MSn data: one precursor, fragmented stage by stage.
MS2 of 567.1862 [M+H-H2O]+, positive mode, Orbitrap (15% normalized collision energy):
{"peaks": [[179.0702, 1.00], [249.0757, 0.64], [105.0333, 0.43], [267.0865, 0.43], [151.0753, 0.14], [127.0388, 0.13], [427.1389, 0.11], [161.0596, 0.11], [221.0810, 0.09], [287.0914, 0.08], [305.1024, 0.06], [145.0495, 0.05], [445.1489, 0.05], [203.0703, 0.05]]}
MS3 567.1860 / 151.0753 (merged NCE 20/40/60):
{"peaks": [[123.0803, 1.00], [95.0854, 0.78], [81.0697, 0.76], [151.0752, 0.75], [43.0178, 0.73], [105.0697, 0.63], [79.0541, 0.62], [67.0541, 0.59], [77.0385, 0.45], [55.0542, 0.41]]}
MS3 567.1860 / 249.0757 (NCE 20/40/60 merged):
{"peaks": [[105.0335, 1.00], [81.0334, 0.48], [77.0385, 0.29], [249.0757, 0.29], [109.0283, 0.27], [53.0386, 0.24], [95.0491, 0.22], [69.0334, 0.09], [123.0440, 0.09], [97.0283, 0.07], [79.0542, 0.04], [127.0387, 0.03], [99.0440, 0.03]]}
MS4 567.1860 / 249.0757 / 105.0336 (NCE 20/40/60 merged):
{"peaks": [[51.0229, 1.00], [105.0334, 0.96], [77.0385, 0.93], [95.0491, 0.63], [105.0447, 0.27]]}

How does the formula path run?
C30H31O11+, minus C21H20O9 gives C9H11O2+
C30H31O11+, minus C17H18O6 gives C13H13O5+, minus C6H8O4 gives C7H5O+
- Determine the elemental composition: C30H32O12
- Proposed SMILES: CC12CC3(O)OC(O1)C1(COC(=O)c4ccccc4)C3CC21OC1OC(COC(=O)c2ccccc2)C(O)C(O)C1O
- Which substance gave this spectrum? Benzoylpaeoniflorin
